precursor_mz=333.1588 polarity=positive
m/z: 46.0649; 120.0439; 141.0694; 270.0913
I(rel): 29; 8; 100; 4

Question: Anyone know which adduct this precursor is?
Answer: [M+H]+
Question: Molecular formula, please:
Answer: C21H20N2O2
Question: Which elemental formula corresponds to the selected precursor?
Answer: C21H21N2O2+
Question: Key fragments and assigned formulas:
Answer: 270.0913 C19H12NO+, 141.0694 C11H9+, 120.0439 C7H6NO+, 46.0649 C2H8N+
Question: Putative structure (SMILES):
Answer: c1ccc(CC(=O)Nc2ccccc2C(=O)N(C)C)c2ccccc12
Question: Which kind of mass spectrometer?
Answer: Orbitrap ID-X
Question: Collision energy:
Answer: NCE 60%
